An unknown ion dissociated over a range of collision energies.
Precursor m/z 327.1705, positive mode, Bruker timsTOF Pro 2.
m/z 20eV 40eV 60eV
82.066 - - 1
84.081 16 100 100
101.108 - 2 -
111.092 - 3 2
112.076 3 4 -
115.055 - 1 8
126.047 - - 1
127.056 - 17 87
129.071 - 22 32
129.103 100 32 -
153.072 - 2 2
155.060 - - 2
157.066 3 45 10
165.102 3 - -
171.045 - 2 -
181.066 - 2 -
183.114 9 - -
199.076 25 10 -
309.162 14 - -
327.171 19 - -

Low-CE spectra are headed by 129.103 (C6H13N2O+); high-CE spectra are headed by 84.081 (C5H10N+).
adduct: [M+H]+
formula: C19H22N2O3
smiles: O=C(CCOc1ccc2ccccc2c1)NC1CCCCNC1=O
name: 3-(naphthalen-2-yloxy)-N-(2-oxoazepan-3-yl)propanamide
